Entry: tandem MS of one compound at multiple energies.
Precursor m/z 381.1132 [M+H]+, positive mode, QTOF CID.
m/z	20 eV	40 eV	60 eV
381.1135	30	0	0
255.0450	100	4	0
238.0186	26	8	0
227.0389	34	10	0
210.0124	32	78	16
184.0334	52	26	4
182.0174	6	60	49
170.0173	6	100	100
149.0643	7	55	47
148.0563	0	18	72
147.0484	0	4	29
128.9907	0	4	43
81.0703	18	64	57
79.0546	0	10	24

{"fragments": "238.0186 C10H6ClFN3O+, 128.9907 C6H3ClF+, 81.0703 C6H9+, 79.0546 C6H7+", "formula": "C17H18ClFN4O3", "smiles": "Cc1c(C(=O)NC2CCC(C(=O)O)CC2)nnn1-c1ccc(F)c(Cl)c1"}
